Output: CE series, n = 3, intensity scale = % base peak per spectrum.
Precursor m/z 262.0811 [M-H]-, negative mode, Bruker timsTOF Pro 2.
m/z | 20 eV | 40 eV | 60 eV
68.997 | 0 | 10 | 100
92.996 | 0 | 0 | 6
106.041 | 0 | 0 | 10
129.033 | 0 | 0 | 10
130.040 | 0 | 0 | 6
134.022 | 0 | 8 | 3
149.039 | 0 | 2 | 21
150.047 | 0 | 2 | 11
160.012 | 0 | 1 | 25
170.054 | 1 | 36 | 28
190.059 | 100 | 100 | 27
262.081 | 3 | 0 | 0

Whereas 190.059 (C7H7F3N3-) is the most intense fragment under gentle conditions, 68.997 (CF3-) prevails under harsh ones.
{"formula": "C10H12F3N3O2", "smiles": "Cc1cc(C(F)(F)F)nc(N(C)CCC(=O)O)n1"}
